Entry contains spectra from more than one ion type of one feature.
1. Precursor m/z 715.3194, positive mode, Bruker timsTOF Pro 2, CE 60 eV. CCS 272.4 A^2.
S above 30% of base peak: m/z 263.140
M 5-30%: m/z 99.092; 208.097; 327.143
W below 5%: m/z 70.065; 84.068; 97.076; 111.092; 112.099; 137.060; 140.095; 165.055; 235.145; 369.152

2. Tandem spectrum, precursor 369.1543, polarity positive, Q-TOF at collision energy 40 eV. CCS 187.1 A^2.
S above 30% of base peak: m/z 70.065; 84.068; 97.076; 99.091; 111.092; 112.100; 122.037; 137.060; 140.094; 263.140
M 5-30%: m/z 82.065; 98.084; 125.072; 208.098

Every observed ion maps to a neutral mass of 346.1651 from 715.3194 as [2M+Na]+; 346.1651 from 369.1543 as [M+Na]+.
FORMULA: C17H22N4O4
FRAGMENTS: from the [2M+Na]+ precursor, 263.140 C14H19N2O3+; 208.097 C11H14NO3+; 137.060 C8H9O2+; 112.099 C6H12N2+; 99.092 C5H11N2+
SMILES: COc1ccccc1OCC(=O)N1CCN(Cc2noc(C)n2)CC1
NAME: 2-(2-methoxyphenoxy)-1-{4-[(5-methyl-1,2,4-oxadiazol-3-yl)methyl]piperazin-1-yl}ethan-1-one
